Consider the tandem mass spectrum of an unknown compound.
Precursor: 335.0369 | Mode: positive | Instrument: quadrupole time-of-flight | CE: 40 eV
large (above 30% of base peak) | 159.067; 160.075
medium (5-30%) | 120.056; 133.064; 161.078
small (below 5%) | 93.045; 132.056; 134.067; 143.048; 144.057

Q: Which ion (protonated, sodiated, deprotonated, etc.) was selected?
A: [M+H]+
Q: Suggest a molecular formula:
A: C14H11ClN4O2S
Q: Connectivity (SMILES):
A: c1(Cl)ccccc1S(=O)(=O)Nc1cccnc1-n1cccn1
